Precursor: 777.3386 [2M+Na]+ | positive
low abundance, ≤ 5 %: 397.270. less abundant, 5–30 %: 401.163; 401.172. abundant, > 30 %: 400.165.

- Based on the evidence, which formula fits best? C22H23N3O3
- Which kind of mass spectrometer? Bruker timsTOF Pro 2
- Energy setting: 40 eV
- CCS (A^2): 279.1
